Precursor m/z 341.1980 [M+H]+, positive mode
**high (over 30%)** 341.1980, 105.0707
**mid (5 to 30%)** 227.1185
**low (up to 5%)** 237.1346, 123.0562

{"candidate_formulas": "C19H24N4O2 (+2.3 ppm), C11H28N6O4S (+4.3 ppm), C14H22F2N8 (-8.3 ppm); 37 CHNOPSFCl formulas within 10 ppm", "formula": "C19H24N4O2", "precursor_ion": "C19H25N4O2+", "fragments": "237.1346 C11H17N4O2+; 227.1185 C14H15N2O+; 123.0562 C6H7N2O+; 105.0707 C8H9+", "smiles": "Cc1ccc(Cn2nc(C)c(C(=O)N3CCNC(=O)CC3)c2C)cc1", "name": "1-{3,5-dimethyl-1-[(4-methylphenyl)methyl]-1H-pyrazole-4-carbonyl}-1,4-diazepan-5-one", "instrument": "Bruker timsTOF Pro 2", "collision_energy": "20 eV", "ccs": "184.8"}
